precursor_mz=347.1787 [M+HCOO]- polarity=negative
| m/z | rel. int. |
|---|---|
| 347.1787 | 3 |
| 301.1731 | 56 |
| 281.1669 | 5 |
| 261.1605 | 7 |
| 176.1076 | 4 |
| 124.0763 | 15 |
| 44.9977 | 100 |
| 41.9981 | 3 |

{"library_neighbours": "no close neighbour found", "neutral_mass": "302.1806", "candidate_formulas": "C15H24F2N2O2 (-0.3 ppm), C18H26N2S (-3.9 ppm), C12H25F3N2O3 (-4.1 ppm); 11 CHNOPSFCl formulas within 5 ppm", "formula": "C15H24F2N2O2", "diagnostic_ions": "41.9981 = cyanate", "smiles": "CC(C)NC(=O)C1CCCC(NC(=O)C2C(C)C2(F)F)C1", "instrument": "Orbitrap ID-X", "collision_energy": "stepped or merged NCE 15/20/60"}
